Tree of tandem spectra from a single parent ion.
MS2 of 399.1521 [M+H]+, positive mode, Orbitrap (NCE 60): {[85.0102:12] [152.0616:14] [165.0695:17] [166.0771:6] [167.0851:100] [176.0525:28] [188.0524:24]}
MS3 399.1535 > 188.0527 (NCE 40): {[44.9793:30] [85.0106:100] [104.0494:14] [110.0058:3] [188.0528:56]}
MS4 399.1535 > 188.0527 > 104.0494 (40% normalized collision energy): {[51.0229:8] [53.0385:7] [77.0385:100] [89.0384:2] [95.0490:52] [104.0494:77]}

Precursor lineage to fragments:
C25H23N2OS+ -(C14H13NO)-> C11H10NS+ -(C4H4S)-> C7H6N+
Q: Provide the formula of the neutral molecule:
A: C25H22N2OS
Q: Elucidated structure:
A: O=C(NCCc1csc(-c2ccccc2)n1)C(c1ccccc1)c1ccccc1
